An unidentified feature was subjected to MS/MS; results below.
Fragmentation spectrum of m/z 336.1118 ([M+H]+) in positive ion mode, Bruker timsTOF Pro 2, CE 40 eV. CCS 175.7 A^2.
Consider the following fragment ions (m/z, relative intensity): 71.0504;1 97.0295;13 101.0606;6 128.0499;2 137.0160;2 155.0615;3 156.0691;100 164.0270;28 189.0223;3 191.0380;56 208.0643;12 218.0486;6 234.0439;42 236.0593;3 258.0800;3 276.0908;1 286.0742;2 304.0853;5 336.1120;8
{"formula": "C16H18ClN3O3", "smiles": "COC1(C(=O)NCc2c(Cl)cccc2-n2ccnc2)CCOC1", "name": "N-{[2-chloro-6-(1H-imidazol-1-yl)phenyl]methyl}-3-methoxyoxolane-3-carboxamide"}
